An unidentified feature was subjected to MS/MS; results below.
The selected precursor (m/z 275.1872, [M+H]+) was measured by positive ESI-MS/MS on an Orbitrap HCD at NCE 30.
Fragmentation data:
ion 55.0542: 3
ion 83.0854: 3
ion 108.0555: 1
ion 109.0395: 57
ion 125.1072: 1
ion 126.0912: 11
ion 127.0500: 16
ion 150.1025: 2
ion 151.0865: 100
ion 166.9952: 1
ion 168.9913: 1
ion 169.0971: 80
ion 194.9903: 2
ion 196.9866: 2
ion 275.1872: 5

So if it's [M+H]+, the molecule itself is 275.1872 - 1.0073 = 274.1799 Da.
A 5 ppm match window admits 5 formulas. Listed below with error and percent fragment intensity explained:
C15H22N4O +2.1 ppm, 64%
C12H23FN4O2 -2.1 ppm, 41%
C13H27N2O2P -4.0 ppm, 41%
Preferred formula C15H22N4O -- +2.1 ppm, RDBE 7, strongest fragment support.
My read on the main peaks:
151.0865 C8H11N2O+, loss of C7H12N2
109.0395 C5H5N2O+, loss of C10H18N2
83.0854 C6H11+, loss of C9H12N4O
55.0542 C4H7+, loss of C11H16N4O
The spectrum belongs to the C15H22N4O compound Cc1cc(-c2nc(C3CCCCC3)no2)nn1C(C)C.
